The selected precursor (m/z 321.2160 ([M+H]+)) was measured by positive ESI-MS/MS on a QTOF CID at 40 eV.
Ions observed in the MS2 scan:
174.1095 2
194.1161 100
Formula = C16H27F3N2O
Fragments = 194.1161 C9H15F3N+
Name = N-cyclohexyl-2-[3,3-dimethyl-4-(trifluoromethyl)piperidin-1-yl]acetamide
Smiles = CC1(C)CN(CC(=O)NC2CCCCC2)CCC1C(F)(F)F
